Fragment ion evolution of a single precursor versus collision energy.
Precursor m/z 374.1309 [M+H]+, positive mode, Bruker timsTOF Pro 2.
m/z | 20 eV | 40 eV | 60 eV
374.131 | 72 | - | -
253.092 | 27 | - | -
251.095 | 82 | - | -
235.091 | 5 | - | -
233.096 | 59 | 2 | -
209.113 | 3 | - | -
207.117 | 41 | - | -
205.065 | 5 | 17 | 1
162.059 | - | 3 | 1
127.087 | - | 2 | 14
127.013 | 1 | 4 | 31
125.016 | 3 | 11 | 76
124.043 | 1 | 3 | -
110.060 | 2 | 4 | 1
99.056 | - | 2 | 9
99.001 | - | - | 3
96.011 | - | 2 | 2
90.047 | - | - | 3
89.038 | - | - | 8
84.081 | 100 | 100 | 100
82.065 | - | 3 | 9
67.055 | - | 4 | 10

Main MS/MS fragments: 251.095 C13H16ClN2O+, 233.096 C9H17N2O3S+, 127.087 C6H11N2O+, 125.016 C7H6Cl+, 84.081 C5H10N+
Anyone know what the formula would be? C16H24ClN3O3S
Best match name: N-[(2-chlorophenyl)methyl]-4-(N-ethylmethanesulfonamido)piperidine-1-carboxamide
Deduced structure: CCN(C1CCN(C(=O)NCc2ccccc2Cl)CC1)S(C)(=O)=O
